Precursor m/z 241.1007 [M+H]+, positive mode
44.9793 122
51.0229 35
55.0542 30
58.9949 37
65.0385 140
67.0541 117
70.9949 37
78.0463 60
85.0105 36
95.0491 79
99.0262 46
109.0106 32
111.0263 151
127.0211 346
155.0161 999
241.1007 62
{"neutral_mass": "240.0932", "formula": "C11H16N2O2S", "smiles": "Cc1cc(C(=O)O)sc1CN1CCNCC1", "instrument": "Orbitrap ID-X, MSn scans merged into one pseudo-MS2", "collision_energy": "NCE 20/30/40/60 merged"}
